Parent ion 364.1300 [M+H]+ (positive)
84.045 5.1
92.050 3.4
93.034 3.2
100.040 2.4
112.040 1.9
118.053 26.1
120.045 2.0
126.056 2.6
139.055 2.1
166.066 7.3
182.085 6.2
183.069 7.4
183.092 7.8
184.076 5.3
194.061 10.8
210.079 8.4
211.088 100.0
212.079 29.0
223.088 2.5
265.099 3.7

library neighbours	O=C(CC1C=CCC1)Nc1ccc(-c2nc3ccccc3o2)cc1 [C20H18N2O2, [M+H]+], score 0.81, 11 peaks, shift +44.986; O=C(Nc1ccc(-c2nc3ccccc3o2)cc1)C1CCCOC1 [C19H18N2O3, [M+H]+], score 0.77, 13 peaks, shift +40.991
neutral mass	363.1219
formula	C20H17N3O4
smiles	O=C(CCN1C(=O)CCC1=O)Nc1ccc(-c2nc3ccccc3o2)cc1
instrument	Bruker timsTOF Pro 2
collision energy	60 eV
ccs	191.5
